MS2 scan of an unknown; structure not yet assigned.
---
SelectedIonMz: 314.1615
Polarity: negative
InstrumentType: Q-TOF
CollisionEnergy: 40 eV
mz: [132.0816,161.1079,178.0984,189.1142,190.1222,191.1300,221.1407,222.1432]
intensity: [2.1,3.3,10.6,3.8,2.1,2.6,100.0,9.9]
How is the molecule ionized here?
[M-H]-
State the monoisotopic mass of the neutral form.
315.1695
Give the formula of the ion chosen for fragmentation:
C16H20N5O2-
Q: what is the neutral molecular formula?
C16H21N5O2
Degrees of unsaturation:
9
Identify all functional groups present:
amide, methoxy, pyrrolidine
Q: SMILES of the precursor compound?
COCc1n[nH]c(C2CN(C(=O)c3ccc[nH]3)CC2C2CC2)n1
Compound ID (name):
5-[(3R,4R)-4-cyclopropyl-1-(1H-pyrrole-2-carbonyl)pyrrolidin-3-yl]-3-(methoxymethyl)-1H-1,2,4-triazole
